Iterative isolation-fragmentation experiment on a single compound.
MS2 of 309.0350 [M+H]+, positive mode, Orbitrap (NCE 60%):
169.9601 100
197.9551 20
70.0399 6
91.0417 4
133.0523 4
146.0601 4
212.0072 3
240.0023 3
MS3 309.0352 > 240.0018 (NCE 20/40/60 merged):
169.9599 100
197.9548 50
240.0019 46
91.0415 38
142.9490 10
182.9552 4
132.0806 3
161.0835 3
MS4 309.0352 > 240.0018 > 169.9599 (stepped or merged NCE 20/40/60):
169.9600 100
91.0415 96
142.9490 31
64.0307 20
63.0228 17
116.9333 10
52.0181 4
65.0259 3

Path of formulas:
C12H14BrN4O+ -(C2H3N3)-> C10H11BrNO+ -(C4H6O)-> C6H5BrN+
Formula: C12H13BrN4O
Smiles: CC(Cn1cncn1)C(=O)Nc1ccc(Br)cc1
